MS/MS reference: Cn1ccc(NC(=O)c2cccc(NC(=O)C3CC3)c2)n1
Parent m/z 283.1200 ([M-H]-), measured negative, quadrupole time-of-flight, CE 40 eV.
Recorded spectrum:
[84.0450, 0.930] = C4H6NO-
[92.0504, 0.780] = C6H6N-
[108.0199, 0.514] = C4H2N3O-
[122.0361, 0.405] = C5H4N3O-
[135.0565, 0.437] = C7H7N2O-
[160.0773, 1.000] = C10H10NO-
[215.0939, 0.307] = C11H11N4O-
[267.0890, 0.345] = C14H11N4O2-
Collision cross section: 176.2
